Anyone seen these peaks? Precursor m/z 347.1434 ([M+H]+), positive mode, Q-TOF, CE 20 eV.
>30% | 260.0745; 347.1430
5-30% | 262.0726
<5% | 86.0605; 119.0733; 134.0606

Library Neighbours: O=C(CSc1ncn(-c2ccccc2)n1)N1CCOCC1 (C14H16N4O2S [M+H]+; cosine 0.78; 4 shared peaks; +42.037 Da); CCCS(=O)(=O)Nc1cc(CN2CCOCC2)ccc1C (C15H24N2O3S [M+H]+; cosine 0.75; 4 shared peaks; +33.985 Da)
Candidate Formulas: C15H20F6O2 (-1.8 ppm), C16H16F2N6O (+2.2 ppm), C18H22N2O3S (+2.9 ppm), C12H27O9P (-9.1 ppm), C12H27ClN2O5S (+9.3 ppm); 79 CHNOPSFCl formulas within 10 ppm
Formula: C18H22N2O3S
Precursor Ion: C18H23N2O3S+
Fragments: 260.0745 C14H14NO2S+, 119.0733 C8H9N+
Rdbe: 9
Smiles: O1CCN(Cc2ccc(C)c(NS(=O)(=O)c3ccccc3)c2)CC1
